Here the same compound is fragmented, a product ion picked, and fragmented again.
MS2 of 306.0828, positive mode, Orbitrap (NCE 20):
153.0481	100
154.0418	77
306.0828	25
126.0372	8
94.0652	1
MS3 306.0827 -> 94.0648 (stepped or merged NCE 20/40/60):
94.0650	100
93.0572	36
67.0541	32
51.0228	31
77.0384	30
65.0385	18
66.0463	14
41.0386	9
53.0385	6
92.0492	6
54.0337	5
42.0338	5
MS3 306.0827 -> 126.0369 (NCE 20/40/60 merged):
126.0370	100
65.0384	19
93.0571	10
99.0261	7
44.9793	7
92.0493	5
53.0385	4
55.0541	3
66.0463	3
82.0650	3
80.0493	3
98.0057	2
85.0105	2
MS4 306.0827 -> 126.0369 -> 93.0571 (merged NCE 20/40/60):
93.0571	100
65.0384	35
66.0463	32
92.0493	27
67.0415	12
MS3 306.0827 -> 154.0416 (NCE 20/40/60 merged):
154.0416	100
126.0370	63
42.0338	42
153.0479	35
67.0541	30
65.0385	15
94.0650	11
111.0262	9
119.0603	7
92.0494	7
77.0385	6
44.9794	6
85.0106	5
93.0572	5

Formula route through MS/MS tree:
C15H17ClN3S+ -(C9H9ClN2)-> C6H8NS+ -(HS)-> C6H7N+
C15H17ClN3S+ -(C7H8N2S)-> C8H9ClN+
Which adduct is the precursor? [M+H]+
Which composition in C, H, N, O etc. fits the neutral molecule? C15H16ClN3S
Output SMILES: CC(=NNc1nc2c(s1)CCCC2)c1ccc(Cl)cc1
